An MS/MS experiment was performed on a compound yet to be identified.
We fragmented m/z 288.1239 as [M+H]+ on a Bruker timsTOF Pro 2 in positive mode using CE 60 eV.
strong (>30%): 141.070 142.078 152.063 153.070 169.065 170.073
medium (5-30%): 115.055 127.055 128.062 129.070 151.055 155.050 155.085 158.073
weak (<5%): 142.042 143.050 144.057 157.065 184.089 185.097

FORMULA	C16H17NO4
SMILES	COc1ccc2cc(C(C)C(=O)NCC(=O)O)ccc2c1
